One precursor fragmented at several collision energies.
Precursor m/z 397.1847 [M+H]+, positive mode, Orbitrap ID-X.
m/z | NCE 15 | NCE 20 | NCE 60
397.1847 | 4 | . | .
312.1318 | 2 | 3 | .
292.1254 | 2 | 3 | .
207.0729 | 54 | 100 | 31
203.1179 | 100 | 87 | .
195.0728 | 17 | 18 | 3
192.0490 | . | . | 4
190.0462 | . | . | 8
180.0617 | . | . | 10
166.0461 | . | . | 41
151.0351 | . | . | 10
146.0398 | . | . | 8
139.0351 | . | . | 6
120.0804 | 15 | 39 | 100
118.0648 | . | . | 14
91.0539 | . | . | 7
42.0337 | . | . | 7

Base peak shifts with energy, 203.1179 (C12H15N2O+) first, then 120.0804 (C8H10N+) at the top of the ramp.
Fragments	207.0729 C11H9F2N2+; 203.1179 C12H15N2O+; 195.0728 C10H9F2N2+; 120.0804 C8H10N+; 118.0648 C8H8N+
Formula	C22H22F2N4O
Smiles	Cn1cc(CNc2cccc(CN3CCCC3=O)c2)c(-c2cc(F)ccc2F)n1
